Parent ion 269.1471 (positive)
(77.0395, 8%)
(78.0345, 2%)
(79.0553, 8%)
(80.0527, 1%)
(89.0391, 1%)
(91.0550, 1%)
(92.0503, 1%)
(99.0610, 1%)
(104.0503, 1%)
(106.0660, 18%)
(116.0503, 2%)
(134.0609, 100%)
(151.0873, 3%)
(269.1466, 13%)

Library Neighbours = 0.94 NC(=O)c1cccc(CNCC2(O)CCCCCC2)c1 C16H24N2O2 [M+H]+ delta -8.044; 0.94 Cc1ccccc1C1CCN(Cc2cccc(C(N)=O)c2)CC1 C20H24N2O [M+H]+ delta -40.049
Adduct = [M+H]+
Candidate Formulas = C14H18F2N2O (+4.1 ppm), C8H21ClN6O2 (-6.1 ppm), C13H20N2O4 (-9.3 ppm), C7H15F3N8 (+9.9 ppm); 17 CHNOPSFCl formulas within 10 ppm
Formula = C14H18F2N2O
Fragments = 151.0873 C8H11N2O+; 134.0609 C8H8NO+
Groups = amide; secondary amine; benzene ring
Smiles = CC(NCc1cccc(C(N)=O)c1)C1CC(F)(F)C1
Name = 3-({[1-(3,3-difluorocyclobutyl)ethyl]amino}methyl)benzamide
Instrument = Bruker timsTOF Pro 2
Collision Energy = stepped 20/40/60 eV
